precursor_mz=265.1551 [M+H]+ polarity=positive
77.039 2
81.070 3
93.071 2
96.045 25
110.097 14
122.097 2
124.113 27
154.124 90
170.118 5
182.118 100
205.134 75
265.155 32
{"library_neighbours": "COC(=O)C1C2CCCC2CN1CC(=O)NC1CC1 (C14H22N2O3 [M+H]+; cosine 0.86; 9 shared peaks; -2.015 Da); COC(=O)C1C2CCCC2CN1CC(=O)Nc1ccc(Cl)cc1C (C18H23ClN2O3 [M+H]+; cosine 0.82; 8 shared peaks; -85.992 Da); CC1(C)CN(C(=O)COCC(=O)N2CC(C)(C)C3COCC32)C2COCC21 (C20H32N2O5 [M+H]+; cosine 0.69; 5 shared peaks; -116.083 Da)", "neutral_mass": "264.1474", "candidate_formulas": "C7H20N8OS (-1.0 ppm), C14H20N2O3 (+1.6 ppm), C13H25ClO3 (-5.3 ppm), C8H21N6O2P (+5.5 ppm); 12 CHNOPSFCl formulas within 10 ppm", "formula": "C14H20N2O3", "fragments": "205.134 C12H17N2O+, 182.118 C10H16NO2+, 154.124 C9H16NO+, 124.113 C8H14N+, 96.045 C5H6NO+", "groups": "ester; methoxy; tertiary amine; pyrrolidine", "smiles": "COC(=O)C1C2CCCC2CN1Cc1ncc(C)o1", "instrument": "Bruker timsTOF Pro 2", "collision_energy": "stepped 20/40/60 eV", "ccs": "159.6"}
